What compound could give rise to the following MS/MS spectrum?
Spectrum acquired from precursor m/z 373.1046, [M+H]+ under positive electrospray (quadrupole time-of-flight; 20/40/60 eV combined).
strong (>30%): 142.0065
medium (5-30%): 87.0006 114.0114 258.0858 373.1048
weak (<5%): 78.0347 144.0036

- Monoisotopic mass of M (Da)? 372.0965
- The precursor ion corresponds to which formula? C16H17ClF3N4O+
- List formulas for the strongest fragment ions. 142.0065 C6H5ClNO+
- Formula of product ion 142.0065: C6H5ClNO+
- What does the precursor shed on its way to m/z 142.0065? C10H12F3N3
- Elemental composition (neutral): C16H16ClF3N4O
- Compute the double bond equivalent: 9
- Functional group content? amide; aniline nitrogen; pyridine; piperazine; trifluoromethyl; aryl chloride
- Which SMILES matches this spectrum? Cn1cc(Cl)cc1C(=O)N1CCN(c2ccc(C(F)(F)F)cn2)CC1
